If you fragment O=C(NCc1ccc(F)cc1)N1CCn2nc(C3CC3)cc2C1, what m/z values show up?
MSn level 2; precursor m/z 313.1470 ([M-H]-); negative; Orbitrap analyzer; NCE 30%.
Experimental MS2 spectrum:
strong (>30%): 162.1028
medium (5-30%): 120.0249 107.0606 150.0352
weak (<5%): 193.0778
